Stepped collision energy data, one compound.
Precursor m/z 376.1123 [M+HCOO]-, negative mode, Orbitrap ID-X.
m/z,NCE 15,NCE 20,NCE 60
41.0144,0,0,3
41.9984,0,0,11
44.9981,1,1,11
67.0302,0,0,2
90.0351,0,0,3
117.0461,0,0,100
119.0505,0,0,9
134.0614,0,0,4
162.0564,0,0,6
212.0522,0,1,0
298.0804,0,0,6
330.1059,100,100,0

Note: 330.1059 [C17H14F2N3O2-] is the top peak at low CE, replaced by 117.0461 [C7H5N2-] once the energy is high.
Fragments	330.1059 C17H14F2N3O2-, 117.0461 C7H5N2-, 41.9984 CNO-
Formula	C17H15F2N3O2
Smiles	c1c(C(=O)NC(C)c2cccc(OC(F)F)c2)ccc2cncn12
